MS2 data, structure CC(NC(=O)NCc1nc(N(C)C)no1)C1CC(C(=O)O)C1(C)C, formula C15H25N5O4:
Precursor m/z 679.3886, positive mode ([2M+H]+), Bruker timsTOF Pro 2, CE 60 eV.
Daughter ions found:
154.1224 (0.067) 143.0932 (1.000) 137.0969 (0.032) 128.0697 (0.027) 126.0672 (0.180)
115.0983 (0.023) 114.0670 (0.185) 109.1017 (0.269) 98.0720 (0.038) 87.0558 (0.055)
86.0709 (0.049) 71.0616 (0.050)
